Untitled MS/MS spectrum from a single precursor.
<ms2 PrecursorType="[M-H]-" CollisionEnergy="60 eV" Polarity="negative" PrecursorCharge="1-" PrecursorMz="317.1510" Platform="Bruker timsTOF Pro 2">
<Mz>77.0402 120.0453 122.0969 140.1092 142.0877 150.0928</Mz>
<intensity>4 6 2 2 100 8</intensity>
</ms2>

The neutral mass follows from [M-H]- as 317.1510 + 1.0073 = 318.1583 Da.
Of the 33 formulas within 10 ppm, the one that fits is C17H22N2O4 (+1.0 ppm, RDBE 8).
Assigned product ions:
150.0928 C9H12NO-, loss of C8H9NO3
142.0877 C7H12NO2-, loss of C10H9NO2
120.0453 C7H6NO-, loss of C10H15NO3
77.0402 C6H5-, loss of C11H16N2O4
For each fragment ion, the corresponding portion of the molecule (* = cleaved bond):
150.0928 *CCNC(=O)c1ccccc1
142.0877 *NC1(C(=O)O)CCCCC1
120.0453 *NC(=O)c1ccccc1
77.0402 *c1ccccc1
In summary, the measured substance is O=C(CCNC(=O)c1ccccc1)NC1(C(=O)O)CCCCC1, of composition C17H22N2O4.
